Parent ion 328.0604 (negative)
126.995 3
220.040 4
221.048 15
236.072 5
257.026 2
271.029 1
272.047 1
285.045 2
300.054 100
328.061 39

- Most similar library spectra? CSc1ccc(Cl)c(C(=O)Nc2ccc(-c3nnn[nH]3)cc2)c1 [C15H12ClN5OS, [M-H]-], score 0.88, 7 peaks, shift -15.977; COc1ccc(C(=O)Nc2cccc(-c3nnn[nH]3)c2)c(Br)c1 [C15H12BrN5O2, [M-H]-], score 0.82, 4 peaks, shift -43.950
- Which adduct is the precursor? [M-H]-
- Predicted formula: C15H12ClN5O2
- Assign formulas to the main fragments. 126.995 C6H4ClO-
- Compound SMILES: O(C)c1ccc(C(=O)Nc2cccc(-c3nnn[nH]3)c2)c(Cl)c1
- Which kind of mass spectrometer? Bruker timsTOF Pro 2
- CE: stepped 20/40/60 eV
- Collision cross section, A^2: 197.7
